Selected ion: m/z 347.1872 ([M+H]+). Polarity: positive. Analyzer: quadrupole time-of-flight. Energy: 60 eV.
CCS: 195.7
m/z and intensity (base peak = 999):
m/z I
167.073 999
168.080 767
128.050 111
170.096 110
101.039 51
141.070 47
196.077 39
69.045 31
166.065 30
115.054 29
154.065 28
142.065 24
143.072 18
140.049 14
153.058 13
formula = C21H22N4O
smiles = O=C(c1cc(C2CC2)nc2ccccc12)N1CCC(n2ccnc2)CC1
